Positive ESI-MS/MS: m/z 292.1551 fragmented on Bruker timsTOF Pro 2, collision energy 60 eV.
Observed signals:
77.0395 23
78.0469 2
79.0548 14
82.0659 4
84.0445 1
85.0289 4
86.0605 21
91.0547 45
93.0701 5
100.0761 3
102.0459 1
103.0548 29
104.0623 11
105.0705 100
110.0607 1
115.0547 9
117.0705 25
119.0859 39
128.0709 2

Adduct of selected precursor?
[M+H]+
Write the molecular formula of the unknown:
C16H21NO4
Output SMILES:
c1ccc(CCC(=O)N2CCOC(CC(=O)O)C2)cc1C
Name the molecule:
2-{4-[3-(3-methylphenyl)propanoyl]morpholin-2-yl}acetic acid
